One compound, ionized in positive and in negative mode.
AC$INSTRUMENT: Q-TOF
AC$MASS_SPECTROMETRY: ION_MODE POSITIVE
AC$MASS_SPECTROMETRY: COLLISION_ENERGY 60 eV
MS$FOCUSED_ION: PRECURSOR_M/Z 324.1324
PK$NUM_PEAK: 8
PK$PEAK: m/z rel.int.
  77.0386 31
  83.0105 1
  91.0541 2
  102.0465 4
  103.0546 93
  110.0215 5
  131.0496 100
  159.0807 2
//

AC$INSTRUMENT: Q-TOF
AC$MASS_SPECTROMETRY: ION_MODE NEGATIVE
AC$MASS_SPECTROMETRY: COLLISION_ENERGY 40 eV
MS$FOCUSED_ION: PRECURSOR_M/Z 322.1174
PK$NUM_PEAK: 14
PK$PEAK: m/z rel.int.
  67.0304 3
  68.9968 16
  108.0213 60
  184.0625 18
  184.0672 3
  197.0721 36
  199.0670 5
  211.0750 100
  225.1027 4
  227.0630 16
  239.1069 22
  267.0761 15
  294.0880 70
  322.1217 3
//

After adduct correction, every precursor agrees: 323.1251 from 324.1324 as [M+H]+, 323.1247 from 322.1174 as [M-H]-.
{"formula": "C16H16F3N3O", "fragments": "from the [M-H]- precursor, 294.0880 C14H11F3N3O-, 267.0761 C13H10F3N2O-, 197.0721 C12H9N2O-, 108.0213 C4H2N3O-, 68.9968 CF3-", "smiles": "c1(C(=O)Nc2cnn(CC(F)(F)F)c2)ccc(C2CCC2)cc1"}
